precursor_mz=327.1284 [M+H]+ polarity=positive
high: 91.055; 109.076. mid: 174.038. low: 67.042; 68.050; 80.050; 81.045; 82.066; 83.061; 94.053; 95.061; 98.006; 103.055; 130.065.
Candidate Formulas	C14H16F6N2 (-2.0 ppm), C17H18N4OS (+3.0 ppm), C11H18ClF3N6 (-6.8 ppm); 54 CHNOPSFCl formulas within 10 ppm
Formula	C17H18N4OS
Precursor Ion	C17H19N4OS+
Diagnostic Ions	91.055 = benzyl/tropylium
Smiles	Cn1nccc1CCNC(=O)c1cnc(Cc2ccccc2)s1
Instrument	Bruker timsTOF Pro 2
Collision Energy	60 eV
Ccs	183.4
